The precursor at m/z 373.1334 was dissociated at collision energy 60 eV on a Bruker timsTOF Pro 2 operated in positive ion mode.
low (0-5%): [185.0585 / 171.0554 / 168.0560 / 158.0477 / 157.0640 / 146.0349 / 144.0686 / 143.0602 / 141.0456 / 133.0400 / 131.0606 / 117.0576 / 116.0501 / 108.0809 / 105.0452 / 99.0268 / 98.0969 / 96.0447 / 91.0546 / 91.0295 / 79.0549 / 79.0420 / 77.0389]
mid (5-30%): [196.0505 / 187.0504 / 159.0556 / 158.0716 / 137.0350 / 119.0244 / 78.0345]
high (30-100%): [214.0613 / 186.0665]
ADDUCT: [M+H]+
NEUTRAL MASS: 372.1256
FORMULA: C18H20N4O3S
FRAGMENTS: 214.0613 C11H8N3O2+, 186.0665 C10H8N3O+, 158.0716 C9H8N3+, 137.0350 C6H5N2O2+, 119.0244 C6H3N2O+
NAME: 9-oxo-N-[6-(pyridin-3-yloxy)pyridin-3-yl]-9lambda4-thia-3-azabicyclo[4.2.1]nonane-3-carboxamide
SMILES: O=C(Nc1ccc(Oc2cccnc2)nc1)N1CCC2CCC(C1)S2=O
